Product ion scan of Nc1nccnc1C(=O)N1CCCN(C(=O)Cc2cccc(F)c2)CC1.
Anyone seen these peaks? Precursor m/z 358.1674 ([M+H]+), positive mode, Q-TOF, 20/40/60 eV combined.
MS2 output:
[
67.029 <3.5>;
83.029 <2.2>;
84.080 <2.2>;
94.040 <40.1>;
101.108 <9.7>;
109.045 <34.6>;
121.051 <2.4>;
122.035 <22.7>;
127.087 <2.5>;
151.062 <21.3>;
165.077 <10.6>;
179.093 <21.9>;
194.098 <4.8>;
204.124 <2.5>;
205.108 <2.9>;
222.135 <55.4>;
237.140 <2.5>;
358.168 <100.0>
]
